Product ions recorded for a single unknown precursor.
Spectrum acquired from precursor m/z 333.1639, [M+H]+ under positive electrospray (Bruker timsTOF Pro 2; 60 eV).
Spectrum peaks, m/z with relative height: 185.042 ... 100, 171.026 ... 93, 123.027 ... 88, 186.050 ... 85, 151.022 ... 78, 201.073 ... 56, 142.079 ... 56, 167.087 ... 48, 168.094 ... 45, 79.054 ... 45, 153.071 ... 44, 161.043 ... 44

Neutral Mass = 332.1558
Fragments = 201.073 C13H13S+, 186.050 C12H10S+, 185.042 C12H9S+, 171.026 C11H7S+, 161.043 C10H9S+, 151.022 C8H7OS+, 123.027 C7H7S+
Formula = C18H24N2O2S
Rdbe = 8
Smiles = Cc1ccc(SC2CCCC2)c(C(=O)N2CCNC(=O)CC2)c1
Name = 1-[2-(cyclopentylsulfanyl)-5-methylbenzoyl]-1,4-diazepan-5-one
